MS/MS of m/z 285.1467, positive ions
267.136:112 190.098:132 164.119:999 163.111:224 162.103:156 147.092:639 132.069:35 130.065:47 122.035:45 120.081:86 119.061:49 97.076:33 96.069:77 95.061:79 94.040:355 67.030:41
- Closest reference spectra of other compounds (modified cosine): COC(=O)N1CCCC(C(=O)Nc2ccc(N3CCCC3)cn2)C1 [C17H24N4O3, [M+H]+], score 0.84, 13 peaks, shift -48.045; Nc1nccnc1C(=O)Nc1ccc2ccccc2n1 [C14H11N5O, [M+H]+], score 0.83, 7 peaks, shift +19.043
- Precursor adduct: [M+H]+
- Which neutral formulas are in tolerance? C12H21N4O2P (-2.8 ppm), C14H16N6O (+3.0 ppm), C10H22ClFN4O2 (-7.4 ppm), C13H23F3OS (-9.7 ppm); 27 CHNOPSFCl formulas within 10 ppm
- Which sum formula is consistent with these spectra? C14H16N6O
- Major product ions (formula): 164.119 C9H14N3+; 147.092 C9H11N2+; 94.040 C4H4N3+
- Index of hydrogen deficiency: 10
- In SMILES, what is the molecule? c1(NC(=O)c2nccnc2N)ccc(N2CCCC2)cn1
- What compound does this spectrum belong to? 3-amino-N-[5-(pyrrolidin-1-yl)pyridin-2-yl]pyrazine-2-carboxamide
- Which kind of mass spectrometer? Bruker timsTOF Pro 2
- CE: 40 eV
- CCS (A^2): 165.4
